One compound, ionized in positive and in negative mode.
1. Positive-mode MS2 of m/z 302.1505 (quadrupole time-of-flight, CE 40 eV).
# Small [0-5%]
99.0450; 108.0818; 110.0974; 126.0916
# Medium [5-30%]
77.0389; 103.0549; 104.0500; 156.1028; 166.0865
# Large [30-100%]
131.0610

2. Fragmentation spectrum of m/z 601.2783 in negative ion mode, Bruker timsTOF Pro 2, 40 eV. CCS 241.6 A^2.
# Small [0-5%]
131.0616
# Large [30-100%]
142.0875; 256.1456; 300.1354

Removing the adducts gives 301.1432 from 302.1505 as [M+H]+, 301.1428 from 601.2783 as [2M-H]-.
1. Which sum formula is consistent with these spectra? C16H19N3O3
2. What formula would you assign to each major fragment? from the [2M-H]- precursor, 300.1354 C16H18N3O3-, 256.1456 C15H18N3O-, 142.0875 C7H12NO2-, 131.0616 C8H7N2-
3. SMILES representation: CC1C(C(=O)O)CCCN1C(=O)Cn1ncc2ccccc21
4. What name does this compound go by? rac-(2R,3R)-1-[2-(1H-indazol-1-yl)acetyl]-2-methylpiperidine-3-carboxylic acid
